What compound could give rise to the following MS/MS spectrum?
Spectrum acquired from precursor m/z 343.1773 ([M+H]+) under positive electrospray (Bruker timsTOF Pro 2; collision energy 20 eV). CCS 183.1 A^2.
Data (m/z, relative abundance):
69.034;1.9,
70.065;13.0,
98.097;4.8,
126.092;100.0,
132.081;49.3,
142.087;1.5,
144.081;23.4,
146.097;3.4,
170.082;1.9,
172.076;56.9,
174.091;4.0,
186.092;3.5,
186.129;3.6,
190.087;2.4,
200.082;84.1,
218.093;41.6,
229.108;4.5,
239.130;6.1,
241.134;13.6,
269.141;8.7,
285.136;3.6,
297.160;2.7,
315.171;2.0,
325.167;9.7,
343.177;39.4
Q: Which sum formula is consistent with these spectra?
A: C18H22N4O3
Q: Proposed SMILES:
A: Cc1ccc(-n2nnc(C(=O)N(CC(C)C(=O)O)C3CC3)c2C)cc1
